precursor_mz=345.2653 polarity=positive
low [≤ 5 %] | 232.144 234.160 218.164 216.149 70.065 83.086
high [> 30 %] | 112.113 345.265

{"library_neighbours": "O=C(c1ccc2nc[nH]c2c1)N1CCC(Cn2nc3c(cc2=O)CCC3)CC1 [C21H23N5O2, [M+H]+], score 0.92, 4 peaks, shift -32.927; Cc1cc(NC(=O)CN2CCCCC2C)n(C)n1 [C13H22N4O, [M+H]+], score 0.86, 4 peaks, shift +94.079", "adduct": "[M+H]+", "neutral_mass": "344.2576", "formula": "C20H32N4O", "fragments": "112.113 C7H14N+", "smiles": "CC1(C)CCN(CC(=O)NCCC2CCN(c3ccncc3)CC2)C1", "instrument": "Bruker timsTOF Pro 2", "collision_energy": "40 eV", "ccs": "195.3"}
